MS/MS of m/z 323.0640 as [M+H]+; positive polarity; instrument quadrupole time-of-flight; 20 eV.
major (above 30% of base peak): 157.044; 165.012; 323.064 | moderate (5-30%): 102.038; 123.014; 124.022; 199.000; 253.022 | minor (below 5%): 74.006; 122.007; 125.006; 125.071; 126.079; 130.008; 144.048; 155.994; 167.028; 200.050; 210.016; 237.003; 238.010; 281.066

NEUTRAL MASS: 322.0558
PRECURSOR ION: C13H15N4O2S2+
FRAGMENTS: 253.022 C9H9N4OS2+, 199.000 C7H7N2OS2+, 165.012 C7H5N2OS+, 157.044 C6H9N2OS+
FORMULA: C13H14N4O2S2
RDBE: 9
GROUPS: thioether; thiophene
SMILES: Cc1ccsc1-c1nnc(SCc2noc(C(C)C)n2)o1
